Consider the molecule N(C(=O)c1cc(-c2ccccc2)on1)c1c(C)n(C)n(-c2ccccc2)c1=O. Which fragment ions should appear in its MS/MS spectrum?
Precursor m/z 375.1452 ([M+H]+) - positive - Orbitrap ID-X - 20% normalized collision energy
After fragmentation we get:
major (above 30% of base peak)	375.1444
moderate (5-30%)	190.0498 / 200.0817 / 275.0817 / 330.1234 / 357.1340
minor (below 5%)	158.0599 / 254.0922
